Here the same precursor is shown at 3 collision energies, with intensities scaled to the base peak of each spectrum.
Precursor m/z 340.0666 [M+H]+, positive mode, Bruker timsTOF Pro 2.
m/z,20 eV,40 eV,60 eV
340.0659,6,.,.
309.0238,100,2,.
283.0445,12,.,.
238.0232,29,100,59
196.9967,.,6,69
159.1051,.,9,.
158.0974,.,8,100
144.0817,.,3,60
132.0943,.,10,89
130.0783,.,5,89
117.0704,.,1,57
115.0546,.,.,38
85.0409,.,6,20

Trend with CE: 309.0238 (C13H14BrN2O2+) dominant early, 158.0974 (C11H12N+) dominant late.
Main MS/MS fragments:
309.0238 C13H14BrN2O2+, 283.0445 C12H16BrN2O+, 238.0232 C11H13BrN+, 196.9967 C9H10Br+, 158.0974 C11H12N+, 144.0817 C10H10N+, 132.0943 C10H12+, 130.0783 C10H10+
What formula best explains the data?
C14H18BrN3O2
Enter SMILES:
C(C(=O)NC(=O)NC)N1CCc2cc(C)c(Br)cc2C1
Name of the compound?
1-[2-(7-bromo-6-methyl-1,2,3,4-tetrahydroisoquinolin-2-yl)acetyl]-3-methylurea
